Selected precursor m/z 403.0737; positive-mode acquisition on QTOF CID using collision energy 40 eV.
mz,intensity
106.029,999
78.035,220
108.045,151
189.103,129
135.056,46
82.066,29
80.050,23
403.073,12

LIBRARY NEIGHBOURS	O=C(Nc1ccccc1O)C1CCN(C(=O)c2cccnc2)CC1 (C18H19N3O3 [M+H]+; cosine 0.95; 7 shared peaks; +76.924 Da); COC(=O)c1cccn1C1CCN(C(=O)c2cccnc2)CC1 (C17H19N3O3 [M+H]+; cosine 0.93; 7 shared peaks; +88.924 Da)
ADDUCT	[M+H]+
CANDIDATE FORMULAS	C19H12F2N2O6 (+0.2 ppm), C11H15F4N6O2PS (+3.3 ppm), C19H16Cl2N4O2 (+3.5 ppm), C18H21F2O2PS2 (-6.1 ppm), C9H15F5N4O6S (+7.9 ppm); 250 CHNOPSFCl formulas within 10 ppm
FORMULA	C19H16Cl2N4O2
GROUPS	amide, benzene ring, pyridine, piperidine, aryl chloride
SMILES	O=C(c1cccnc1)N1CCC(c2nc(-c3c(Cl)cccc3Cl)no2)CC1
